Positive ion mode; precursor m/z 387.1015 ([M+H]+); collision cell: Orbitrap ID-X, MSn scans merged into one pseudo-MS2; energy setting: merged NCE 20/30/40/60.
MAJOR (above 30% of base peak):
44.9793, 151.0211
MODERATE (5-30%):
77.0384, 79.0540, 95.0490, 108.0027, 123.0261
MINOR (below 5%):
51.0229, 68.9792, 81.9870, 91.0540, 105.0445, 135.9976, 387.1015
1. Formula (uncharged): C19H18N2O5S
2. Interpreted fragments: 151.0211 C8H7OS+, 123.0261 C7H7S+, 108.0027 C6H4S+, 77.0384 C6H5+, 44.9793 CHS+
3. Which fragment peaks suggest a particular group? 77.0384 = phenyl
4. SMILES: CSc1ccccc1C(=O)NCC1CN(c2ccc3c(c2)OCO3)C(=O)O1
